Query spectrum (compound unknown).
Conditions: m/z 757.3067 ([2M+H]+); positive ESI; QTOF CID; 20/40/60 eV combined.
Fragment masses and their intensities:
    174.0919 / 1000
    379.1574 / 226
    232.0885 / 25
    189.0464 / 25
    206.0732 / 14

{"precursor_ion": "C42H39F2N8O4+", "formula": "C21H19FN4O2", "rdbe": "14", "groups": "amide; lactam; benzene ring; pyrazole; aryl fluoride", "smiles": "CC(NC(=O)c1ccn(-c2cccc(F)c2)n1)c1ccc2c(c1)CCC(=O)N2", "name": "1-(3-fluorophenyl)-N-[1-(2-oxo-1,2,3,4-tetrahydroquinolin-6-yl)ethyl]-1H-pyrazole-3-carboxamide"}
